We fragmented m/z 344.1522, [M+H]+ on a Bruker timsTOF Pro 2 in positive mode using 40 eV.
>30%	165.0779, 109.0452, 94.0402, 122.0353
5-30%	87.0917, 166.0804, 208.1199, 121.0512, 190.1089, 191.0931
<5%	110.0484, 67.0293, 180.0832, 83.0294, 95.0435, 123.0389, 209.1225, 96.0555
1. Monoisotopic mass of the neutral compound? 343.1445
2. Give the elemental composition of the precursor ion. C17H19FN5O2+
3. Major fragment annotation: 122.0353 C5H4N3O+, 121.0512 C5H5N4+, 109.0452 C7H6F+, 94.0402 C4H4N3+, 87.0917 C4H11N2+
4. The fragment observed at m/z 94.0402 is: C4H4N3+
5. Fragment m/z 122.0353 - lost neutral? C12H15FN2O
6. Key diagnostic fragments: 109.0452 = fluorobenzyl
7. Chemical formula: C17H18FN5O2
8. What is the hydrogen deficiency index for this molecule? 11
9. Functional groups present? amide, aniline nitrogen, benzene ring, piperazine, aryl fluoride
10. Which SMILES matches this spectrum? c1(C(=O)N2CCN(C(=O)Cc3ccc(F)cc3)CC2)nccnc1N
